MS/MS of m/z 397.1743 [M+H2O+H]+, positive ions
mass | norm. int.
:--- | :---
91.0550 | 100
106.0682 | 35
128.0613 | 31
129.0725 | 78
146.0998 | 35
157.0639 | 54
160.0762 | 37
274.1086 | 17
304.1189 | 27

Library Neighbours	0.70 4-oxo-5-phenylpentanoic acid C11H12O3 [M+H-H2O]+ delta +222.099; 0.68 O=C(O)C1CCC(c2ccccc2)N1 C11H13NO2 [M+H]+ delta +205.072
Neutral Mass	378.1580
Candidate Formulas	C21H25F2O2P (+1.2 ppm), C15H27N2O7P (+2.3 ppm), C19H32Cl2OS (+3.6 ppm), C22H22N2O4 (-4.0 ppm), C12H26ClF3N6S (-4.1 ppm); 101 CHNOPSFCl formulas within 10 ppm
Formula	C22H22N2O4
Fragments	274.1086 C15H16NO4+; 160.0762 C10H10NO+; 157.0639 C11H9O+; 128.0613 C10H8+; 91.0550 C7H7+
Smiles	O=C(O)C1CN(C(=O)C2CC(=O)N(c3ccccc3)C2)CC1c1ccccc1
Name	(3S,4R)-1-(5-oxo-1-phenylpyrrolidine-3-carbonyl)-4-phenylpyrrolidine-3-carboxylic acid
Instrument	Bruker timsTOF Pro 2
Collision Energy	60 eV
Ccs	196.9
